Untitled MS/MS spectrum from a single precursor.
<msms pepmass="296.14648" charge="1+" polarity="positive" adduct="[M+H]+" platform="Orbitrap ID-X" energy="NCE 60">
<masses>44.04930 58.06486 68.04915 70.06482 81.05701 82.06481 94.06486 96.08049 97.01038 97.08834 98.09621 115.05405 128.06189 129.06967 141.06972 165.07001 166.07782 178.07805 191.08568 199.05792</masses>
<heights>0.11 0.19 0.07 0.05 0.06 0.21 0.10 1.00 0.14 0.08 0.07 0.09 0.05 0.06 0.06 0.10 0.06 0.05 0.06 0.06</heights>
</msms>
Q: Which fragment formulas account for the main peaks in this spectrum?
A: 97.01038 C5H5S+, 96.08049 C6H10N+, 82.06481 C5H8N+, 58.06486 C3H8N+, 44.04930 C2H6N+
Q: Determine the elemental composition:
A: C19H21NS
Q: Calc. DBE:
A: 10
Q: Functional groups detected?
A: tertiary amine, benzene ring, thiophene
Q: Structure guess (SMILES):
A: CN1CCC(=C2c3ccccc3CCc3sccc32)CC1
Q: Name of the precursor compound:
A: Pizotifen
